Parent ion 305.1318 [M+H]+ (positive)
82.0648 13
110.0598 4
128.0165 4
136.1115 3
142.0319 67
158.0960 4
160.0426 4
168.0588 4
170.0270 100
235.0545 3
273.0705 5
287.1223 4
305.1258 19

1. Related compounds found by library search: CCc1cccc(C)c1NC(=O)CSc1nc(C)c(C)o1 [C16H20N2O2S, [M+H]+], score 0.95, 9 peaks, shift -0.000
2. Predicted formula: C16H20N2O2S
3. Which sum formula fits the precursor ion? C16H21N2O2S+
4. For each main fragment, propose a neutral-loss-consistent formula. 287.1223 C16H19N2OS+
5. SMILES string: O=C(O)CCSc1nc2ccccc2n1C1CCCCC1
6. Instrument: Orbitrap ID-X
7. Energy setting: NCE 30%
